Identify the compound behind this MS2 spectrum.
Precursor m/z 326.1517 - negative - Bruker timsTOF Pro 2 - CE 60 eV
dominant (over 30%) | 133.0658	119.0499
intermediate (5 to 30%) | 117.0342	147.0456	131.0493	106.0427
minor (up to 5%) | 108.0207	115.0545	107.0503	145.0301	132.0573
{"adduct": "[M-H]-", "formula": "C18H21N3O3", "smiles": "O=C(Nc1cnn(CC2CCCO2)c1)C1COc2ccccc2C1"}
